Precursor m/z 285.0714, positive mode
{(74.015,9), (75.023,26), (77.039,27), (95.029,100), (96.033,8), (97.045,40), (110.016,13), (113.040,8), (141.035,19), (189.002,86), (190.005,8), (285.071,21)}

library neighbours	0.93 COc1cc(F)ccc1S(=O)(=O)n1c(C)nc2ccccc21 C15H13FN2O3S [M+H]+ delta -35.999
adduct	[M+H]+
neutral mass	284.0631
formula	C12H13FN2O3S
smiles	COc1ccc(F)cc1S(=O)(=O)n1nc(C)cc1C
instrument	Bruker timsTOF Pro 2
collision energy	stepped 20/40/60 eV
ccs	153.7
